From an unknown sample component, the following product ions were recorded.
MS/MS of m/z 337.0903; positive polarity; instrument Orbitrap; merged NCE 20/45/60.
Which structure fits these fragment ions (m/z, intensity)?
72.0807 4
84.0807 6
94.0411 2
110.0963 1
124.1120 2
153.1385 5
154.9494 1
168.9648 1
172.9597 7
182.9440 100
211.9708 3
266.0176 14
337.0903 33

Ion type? [M+H]+
Precursor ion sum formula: C16H22BrN2O+
Give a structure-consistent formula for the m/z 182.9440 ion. C7H4BrO+
List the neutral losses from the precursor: C4H9N (pyrrolidine) to 266.0176
Determine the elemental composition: C16H21BrN2O
Inferred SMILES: O=C(c1cccc(Br)c1)N1CCC(N2CCCC2)CC1
